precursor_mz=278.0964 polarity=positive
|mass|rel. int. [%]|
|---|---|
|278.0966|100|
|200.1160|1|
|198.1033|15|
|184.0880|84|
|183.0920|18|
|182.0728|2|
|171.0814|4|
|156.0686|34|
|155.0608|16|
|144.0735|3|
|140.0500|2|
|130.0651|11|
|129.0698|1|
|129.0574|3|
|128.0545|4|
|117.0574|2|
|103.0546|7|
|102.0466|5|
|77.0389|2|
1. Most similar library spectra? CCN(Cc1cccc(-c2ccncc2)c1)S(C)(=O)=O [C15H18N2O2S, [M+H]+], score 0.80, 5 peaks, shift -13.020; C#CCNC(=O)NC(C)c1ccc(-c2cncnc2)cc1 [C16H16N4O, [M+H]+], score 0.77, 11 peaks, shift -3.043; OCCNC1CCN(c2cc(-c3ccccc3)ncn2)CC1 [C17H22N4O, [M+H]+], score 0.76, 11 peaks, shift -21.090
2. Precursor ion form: [M+H]+
3. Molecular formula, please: C13H15N3O2S
4. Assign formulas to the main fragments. 198.1033 C12H12N3+, 184.0880 C11H10N3+, 183.0920 C12H11N2+, 156.0686 C10H8N2+, 155.0608 C10H7N2+
5. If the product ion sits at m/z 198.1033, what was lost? CH4O2S
6. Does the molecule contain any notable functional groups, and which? sulfonamide, benzene ring, pyrimidine
7. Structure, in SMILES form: CC(NS(C)(=O)=O)c1ccc(-c2cncnc2)cc1
8. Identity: N-{1-[4-(pyrimidin-5-yl)phenyl]ethyl}methanesulfonamide
9. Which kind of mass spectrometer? Bruker timsTOF Pro 2
10. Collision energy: 20/40/60 eV combined
11. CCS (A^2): 172.6
